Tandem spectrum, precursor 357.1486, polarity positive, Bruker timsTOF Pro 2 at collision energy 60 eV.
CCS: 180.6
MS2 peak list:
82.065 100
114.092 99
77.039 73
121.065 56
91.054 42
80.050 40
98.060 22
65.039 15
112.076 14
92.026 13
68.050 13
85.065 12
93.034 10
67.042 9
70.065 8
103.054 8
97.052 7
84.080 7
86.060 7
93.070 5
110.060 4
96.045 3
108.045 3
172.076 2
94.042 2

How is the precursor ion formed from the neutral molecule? [M+H]+
Neutral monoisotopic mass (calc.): 356.1406
Assign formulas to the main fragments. 121.065 C8H9O+, 114.092 C6H12NO+, 91.054 C7H7+, 82.065 C5H8N+, 77.039 C6H5+
The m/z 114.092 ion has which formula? C6H12NO+
Identify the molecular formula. C16H24N2O5S
Substructures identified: amide; methoxy; sulfonamide; benzene ring; pyrrolidine
Q: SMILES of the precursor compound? CCOc1cccc(S(=O)(=O)N2CCCC2(COC)C(=O)NC)c1
Give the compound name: 1-(3-ethoxybenzenesulfonyl)-2-(methoxymethyl)-N-methylpyrrolidine-2-carboxamide
